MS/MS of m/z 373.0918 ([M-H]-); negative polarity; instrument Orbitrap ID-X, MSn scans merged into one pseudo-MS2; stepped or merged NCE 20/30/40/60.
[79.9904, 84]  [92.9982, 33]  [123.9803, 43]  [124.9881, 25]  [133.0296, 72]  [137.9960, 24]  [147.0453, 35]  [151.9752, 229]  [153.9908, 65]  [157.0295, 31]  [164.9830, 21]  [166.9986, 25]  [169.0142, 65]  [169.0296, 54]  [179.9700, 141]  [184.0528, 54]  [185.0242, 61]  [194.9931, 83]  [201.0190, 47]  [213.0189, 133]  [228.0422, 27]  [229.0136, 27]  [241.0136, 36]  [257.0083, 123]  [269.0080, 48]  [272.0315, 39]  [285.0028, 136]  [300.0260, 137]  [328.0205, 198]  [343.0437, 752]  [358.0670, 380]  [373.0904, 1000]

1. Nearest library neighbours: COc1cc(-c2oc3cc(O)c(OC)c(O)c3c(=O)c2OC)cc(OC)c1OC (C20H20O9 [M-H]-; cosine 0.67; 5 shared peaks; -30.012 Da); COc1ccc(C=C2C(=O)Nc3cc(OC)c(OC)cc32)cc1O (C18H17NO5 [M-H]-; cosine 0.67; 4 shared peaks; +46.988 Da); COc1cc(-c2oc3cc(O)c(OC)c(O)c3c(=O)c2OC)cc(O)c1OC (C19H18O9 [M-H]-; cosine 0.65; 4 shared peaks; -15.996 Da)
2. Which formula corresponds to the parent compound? C19H18O8
3. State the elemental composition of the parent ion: C19H17O8-
4. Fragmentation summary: 358.0670 C18H14O8-; 343.0437 C17H11O8-; 213.0189 C12H5O4-
5. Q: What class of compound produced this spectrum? O-methylated flavonoids
6. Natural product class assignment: Shikimates and Phenylpropanoids > Flavonoids > Flavones
7. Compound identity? Skullcapflavone II
8. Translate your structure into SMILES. COc1cccc(O)c1-c1cc(=O)c2c(O)c(OC)c(OC)c(OC)c2o1
9. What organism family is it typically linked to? Lamiaceae
